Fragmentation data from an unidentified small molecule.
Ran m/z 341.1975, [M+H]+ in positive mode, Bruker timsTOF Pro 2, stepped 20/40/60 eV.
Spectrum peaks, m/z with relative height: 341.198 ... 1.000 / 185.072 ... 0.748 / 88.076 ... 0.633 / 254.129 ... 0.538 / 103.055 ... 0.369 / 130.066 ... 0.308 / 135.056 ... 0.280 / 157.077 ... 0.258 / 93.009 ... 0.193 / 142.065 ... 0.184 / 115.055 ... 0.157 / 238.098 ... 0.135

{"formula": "C19H24N4O2", "smiles": "CC(C)c1nc(C#N)c(NCC(c2ccccc2)N2CCOCC2)o1"}
